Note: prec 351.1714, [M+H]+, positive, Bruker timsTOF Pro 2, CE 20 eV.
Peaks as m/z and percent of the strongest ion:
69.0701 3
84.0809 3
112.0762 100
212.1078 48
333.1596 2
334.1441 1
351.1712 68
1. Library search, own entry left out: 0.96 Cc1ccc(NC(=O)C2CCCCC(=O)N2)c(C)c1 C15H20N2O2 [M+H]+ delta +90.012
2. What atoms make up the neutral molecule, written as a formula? C21H22N2O3
3. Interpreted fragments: 212.1078 C14H14NO+, 112.0762 C6H10NO+, 84.0809 C5H10N+, 69.0701 C5H9+
4. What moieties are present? amide, lactam, benzene ring
5. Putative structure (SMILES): O=C1CCCCC(C(=O)Nc2cccc(-c3ccc4c(c3)CCO4)c2)N1
